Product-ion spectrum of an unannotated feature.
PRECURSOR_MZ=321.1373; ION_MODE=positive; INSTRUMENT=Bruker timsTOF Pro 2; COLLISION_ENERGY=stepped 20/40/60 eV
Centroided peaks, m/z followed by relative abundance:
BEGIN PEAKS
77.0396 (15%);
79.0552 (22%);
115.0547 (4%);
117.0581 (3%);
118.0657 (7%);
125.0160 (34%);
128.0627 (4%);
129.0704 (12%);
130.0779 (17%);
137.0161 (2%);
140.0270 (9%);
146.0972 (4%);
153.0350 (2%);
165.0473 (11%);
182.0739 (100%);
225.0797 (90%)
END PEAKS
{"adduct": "[M+H]+", "formula": "C17H21ClN2O2", "groups": "alcohol, urea, benzene ring, aryl chloride", "smiles": "O=C(NCC1(c2ccccc2Cl)CC1)NC1C=CC(CO)C1"}
